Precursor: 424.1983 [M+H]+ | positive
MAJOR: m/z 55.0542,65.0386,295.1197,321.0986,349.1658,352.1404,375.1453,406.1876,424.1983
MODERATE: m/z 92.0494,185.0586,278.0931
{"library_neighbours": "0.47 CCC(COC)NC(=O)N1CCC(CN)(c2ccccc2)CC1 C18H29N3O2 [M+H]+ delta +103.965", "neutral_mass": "423.1907", "formula": "C22H25N5O4", "groups": "alcohol, urea, pyridine", "smiles": "CNC(=O)Nc1cc(Oc2cncc(C)c2)c(-c2ccc(OCC(C)(C)O)nc2)cn1", "instrument": "Orbitrap ID-X, MSn scans merged into one pseudo-MS2", "collision_energy": "merged NCE 20/30/40/60"}
